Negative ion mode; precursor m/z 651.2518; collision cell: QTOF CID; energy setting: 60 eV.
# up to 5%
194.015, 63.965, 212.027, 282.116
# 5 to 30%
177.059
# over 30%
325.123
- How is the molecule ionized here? [2M-H]-
- Which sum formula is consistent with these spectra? C15H22N2O4S
- Annotated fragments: 325.123 C15H21N2O4S-, 177.059 C7H13O3S-
- Structure, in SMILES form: CC1(CS(=O)(=O)NCc2cccc(C(N)=O)c2)CCOCC1
